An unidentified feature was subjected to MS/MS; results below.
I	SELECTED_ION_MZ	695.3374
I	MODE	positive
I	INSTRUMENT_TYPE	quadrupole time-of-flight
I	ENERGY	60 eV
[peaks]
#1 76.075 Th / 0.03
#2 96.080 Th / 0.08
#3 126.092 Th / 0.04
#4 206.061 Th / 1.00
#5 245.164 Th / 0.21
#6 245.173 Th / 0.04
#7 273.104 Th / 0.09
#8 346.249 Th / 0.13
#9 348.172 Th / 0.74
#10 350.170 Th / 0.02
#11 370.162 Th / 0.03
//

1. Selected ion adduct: [2M+H]+
2. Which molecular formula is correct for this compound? C18H22FN3O3
3. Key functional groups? amide; lactam; tertiary amine; benzene ring; morpholine; pyrrolidine; aryl fluoride
4. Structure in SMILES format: CN1CCOC2CN(C(=O)c3cc(N4CCCC4=O)ccc3F)CC21
